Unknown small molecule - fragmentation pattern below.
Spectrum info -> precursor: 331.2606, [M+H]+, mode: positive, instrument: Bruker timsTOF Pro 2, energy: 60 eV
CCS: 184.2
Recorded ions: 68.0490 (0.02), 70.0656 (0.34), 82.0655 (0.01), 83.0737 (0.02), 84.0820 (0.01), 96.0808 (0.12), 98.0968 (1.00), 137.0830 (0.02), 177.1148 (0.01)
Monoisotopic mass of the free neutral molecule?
330.2532
List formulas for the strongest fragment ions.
98.0968 C6H12N+, 96.0808 C6H10N+, 70.0656 C4H8N+
State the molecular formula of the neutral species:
C18H30N6
Which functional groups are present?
tertiary amine; aniline nitrogen; piperidine; piperazine; pyrimidine
Structure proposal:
CN1CCCC(N2CCN(c3cc(NCC4CC4)ncn3)CC2)C1
